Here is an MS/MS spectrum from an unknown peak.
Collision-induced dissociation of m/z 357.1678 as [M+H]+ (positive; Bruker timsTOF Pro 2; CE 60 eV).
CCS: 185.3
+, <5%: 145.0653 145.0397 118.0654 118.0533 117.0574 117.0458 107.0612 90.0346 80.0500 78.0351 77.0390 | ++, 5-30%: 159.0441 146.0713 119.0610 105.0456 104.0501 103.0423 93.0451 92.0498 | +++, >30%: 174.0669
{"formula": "C17H20N6O3", "rdbe": "11", "groups": "amide, alcohol, pyrrolidine, pyrazole", "smiles": "n1(C)cc(OC2CN(C(=O)c3cnn(C)c3-n3cccc3)CC2O)cn1"}
